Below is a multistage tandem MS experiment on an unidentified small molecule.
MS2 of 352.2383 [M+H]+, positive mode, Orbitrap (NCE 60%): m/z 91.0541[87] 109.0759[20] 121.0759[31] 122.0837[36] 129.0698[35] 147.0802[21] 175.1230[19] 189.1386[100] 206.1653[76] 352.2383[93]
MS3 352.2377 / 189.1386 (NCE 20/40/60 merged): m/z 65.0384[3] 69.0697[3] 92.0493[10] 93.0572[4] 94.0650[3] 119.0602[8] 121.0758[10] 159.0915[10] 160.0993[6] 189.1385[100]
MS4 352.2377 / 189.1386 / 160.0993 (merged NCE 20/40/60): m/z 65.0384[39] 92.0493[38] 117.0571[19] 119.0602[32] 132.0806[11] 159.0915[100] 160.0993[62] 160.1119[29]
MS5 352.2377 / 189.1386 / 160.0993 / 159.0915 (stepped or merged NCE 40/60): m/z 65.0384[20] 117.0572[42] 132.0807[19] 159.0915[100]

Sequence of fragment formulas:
C22H30N3O+, minus C10H13NO gives C12H17N2+, minus C2H5 gives C10H12N2+, minus H gives C10H11N2+
- Empirical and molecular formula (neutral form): C22H29N3O
- Molecular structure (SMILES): Cc1cc(N2CCC(CNC(=O)CCCc3ccccc3)CC2)ccn1
